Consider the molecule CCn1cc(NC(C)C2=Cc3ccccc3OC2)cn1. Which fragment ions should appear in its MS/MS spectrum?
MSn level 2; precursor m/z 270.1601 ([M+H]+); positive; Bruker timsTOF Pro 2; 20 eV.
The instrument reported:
ms2 = [(112.0879,3,"C5H10N3+"),(124.0878,10,"C6H10N3+"),(131.0497,4,"C9H7O+"),(131.0864,2,"C10H11+"),(138.1035,66,"C7H12N3+"),(141.0708,2,"C11H9+"),(144.0573,2,"C8H6N3+"),(159.0811,100,"C11H11O+"),(171.0808,3),(176.1193,4,"C10H14N3+"),(198.0926,2),(225.1033,2,"C14H13N2O+"),(253.1343,7,"C16H17N2O+"),(270.1611,63,"C16H20N3O+")]
